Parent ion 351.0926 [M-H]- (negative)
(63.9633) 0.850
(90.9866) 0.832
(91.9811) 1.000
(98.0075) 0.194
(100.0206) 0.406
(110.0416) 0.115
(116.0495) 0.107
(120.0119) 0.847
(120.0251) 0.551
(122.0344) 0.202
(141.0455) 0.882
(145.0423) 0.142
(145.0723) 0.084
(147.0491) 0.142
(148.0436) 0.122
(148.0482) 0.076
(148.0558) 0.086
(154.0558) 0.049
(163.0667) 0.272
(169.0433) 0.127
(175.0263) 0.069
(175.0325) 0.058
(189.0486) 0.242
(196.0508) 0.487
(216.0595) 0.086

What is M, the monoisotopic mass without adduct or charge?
352.1005
Formulas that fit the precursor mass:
C15H17FN4O3S (-1.9 ppm), C15H20ClF3N2S (+3.1 ppm), C15H20N4O2S2 (-8.2 ppm), C22H18ClFO (-8.9 ppm), C18H21FO2S2 (+9.0 ppm); 111 CHNOPSFCl formulas within 10 ppm
Deduce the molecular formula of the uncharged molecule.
C15H17FN4O3S
Best-matching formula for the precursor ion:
C15H16FN4O3S-
Label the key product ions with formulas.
196.0508 C11H6N3O-; 122.0344 C5H4N3O-; 120.0119 C3H6NO2S-; 91.9811 CH2NO2S-; 90.9866 C2H3O2S-; 63.9633 O2S-
Calculate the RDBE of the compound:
9
Best-matching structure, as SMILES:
c1cccc(F)c1-n1ncc(NC(=O)CN2CCCS2(=O)=O)c1C
Can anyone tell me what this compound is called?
2-(1,1-dioxo-1lambda6,2-thiazolidin-2-yl)-N-[1-(2-fluorophenyl)-5-methyl-1H-pyrazol-4-yl]acetamide
Instrument:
Bruker timsTOF Pro 2
Energy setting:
60 eV
Collision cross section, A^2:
184.4
